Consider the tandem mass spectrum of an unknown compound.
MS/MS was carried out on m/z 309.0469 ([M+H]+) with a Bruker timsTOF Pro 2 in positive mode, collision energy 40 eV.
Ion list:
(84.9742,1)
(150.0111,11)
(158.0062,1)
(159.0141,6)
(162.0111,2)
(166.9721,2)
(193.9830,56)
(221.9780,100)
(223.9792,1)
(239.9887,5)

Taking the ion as [M+H]+, the neutral mass is 309.0469 - 1.0073 = 308.0396 Da.
88 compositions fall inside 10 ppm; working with C14H13ClN2O2S (+3.2 ppm; RDBE 9).
With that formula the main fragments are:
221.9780 C10H5ClNOS+, loss of C4H9NO
193.9830 C9H5ClNS+, loss of C5H9NO2
159.0141 C9H5NS+, loss of C5H9ClNO2
Structural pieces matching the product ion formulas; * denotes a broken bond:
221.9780 *C(=O)c1csc(-c2ccccc2Cl)n1
193.9830 *c1csc(-c2ccccc2Cl)n1
159.0141 *c1csc(-c2ccccc2*)n1
So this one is 2-(2-chlorophenyl)-4-(3-methoxyazetidine-1-carbonyl)-1,3-thiazole, C14H13ClN2O2S, with SMILES c1cccc(-c2nc(C(=O)N3CC(OC)C3)cs2)c1Cl.
